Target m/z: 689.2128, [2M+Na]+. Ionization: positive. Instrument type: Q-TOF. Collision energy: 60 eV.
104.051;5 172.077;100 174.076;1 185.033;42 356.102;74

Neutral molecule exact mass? 333.1113
Formula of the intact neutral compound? C19H15N3O3
Write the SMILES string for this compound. o1c(-c2ccccc2)nc(Cn2c(-c3ccccc3)noc2=O)c1C
Any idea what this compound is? 4-[(5-methyl-2-phenyl-1,3-oxazol-4-yl)methyl]-3-phenyl-4,5-dihydro-1,2,4-oxadiazol-5-one
